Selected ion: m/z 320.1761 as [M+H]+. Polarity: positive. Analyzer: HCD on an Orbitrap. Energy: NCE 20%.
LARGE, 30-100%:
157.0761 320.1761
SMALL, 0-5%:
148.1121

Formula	C20H21N3O
Fragments	157.0761 C10H9N2+
Smiles	c1(-c2ccn(CC(=O)Nc3c(C)cc(C)cc3C)n2)ccccc1
